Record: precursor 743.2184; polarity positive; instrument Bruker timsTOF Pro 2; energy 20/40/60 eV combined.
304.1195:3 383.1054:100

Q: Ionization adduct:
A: [2M+Na]+
Q: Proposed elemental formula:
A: C18H20N2O4S
Q: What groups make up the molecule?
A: amide; aniline nitrogen; sulfonamide; benzene ring
Q: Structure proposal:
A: C1OCc2cc(C(=O)NC(C)c3ccccc3NS(C)(=O)=O)ccc21
Q: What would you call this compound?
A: N-[1-(2-methanesulfonamidophenyl)ethyl]-1,3-dihydro-2-benzofuran-5-carboxamide
